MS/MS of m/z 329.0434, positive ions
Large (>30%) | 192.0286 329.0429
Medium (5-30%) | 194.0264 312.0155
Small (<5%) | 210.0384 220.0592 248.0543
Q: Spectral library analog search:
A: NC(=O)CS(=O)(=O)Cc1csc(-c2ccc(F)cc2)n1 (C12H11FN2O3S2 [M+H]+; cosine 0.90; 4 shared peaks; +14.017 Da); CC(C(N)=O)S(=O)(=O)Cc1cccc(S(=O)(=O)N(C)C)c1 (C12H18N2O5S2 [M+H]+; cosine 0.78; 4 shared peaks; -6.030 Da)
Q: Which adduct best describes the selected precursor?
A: [M+H]+
Q: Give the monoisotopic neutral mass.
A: 328.0352
Q: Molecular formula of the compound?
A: C13H13FN2O3S2
Q: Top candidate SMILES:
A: CC(C(N)=O)S(=O)(=O)Cc1csc(-c2ccc(F)cc2)n1
Q: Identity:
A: 2-{[2-(4-fluorophenyl)-1,3-thiazol-4-yl]methanesulfonyl}propanamide
Q: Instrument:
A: Bruker timsTOF Pro 2
Q: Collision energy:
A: 20 eV
Q: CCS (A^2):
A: 167.9
